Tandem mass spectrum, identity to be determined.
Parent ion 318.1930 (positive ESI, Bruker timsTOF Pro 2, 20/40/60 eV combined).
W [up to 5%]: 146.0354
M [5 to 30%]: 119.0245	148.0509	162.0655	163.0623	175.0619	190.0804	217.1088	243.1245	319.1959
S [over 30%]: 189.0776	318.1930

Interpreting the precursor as [M+H]+ gives M = 318.1930 - 1.0073, i.e. 317.1857 Da.
Even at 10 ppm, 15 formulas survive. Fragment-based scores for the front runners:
C16H23N5O2 +1.7 ppm, 91%
C16H31NOS2 +3.2 ppm, 77%
C14H28N3O3P -3.5 ppm, 77%
C11H24ClN9 +4.4 ppm, 86%
C14H22F3N5 +9.4 ppm, 87%
Record: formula C16H23N5O2; mass accuracy +1.7 ppm; RDBE 8; chosen by fragment support.
Formulas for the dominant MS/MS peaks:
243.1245 C13H15N4O+, loss of C3H9NO
217.1088 C11H13N4O+, loss of C5H11NO
189.0776 C9H9N4O+, loss of C7H15NO
175.0619 C8H7N4O+, loss of C8H17NO
163.0623 C7H7N4O+, loss of C9H17NO
148.0509 C7H6N3O+, loss of C9H18N2O
146.0354 C7H4N3O+, loss of C9H20N2O
Record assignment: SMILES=CCC1CN(c2nccc3c(=O)[nH]cnc23)CCN1CCOC; formula=C16H23N5O2
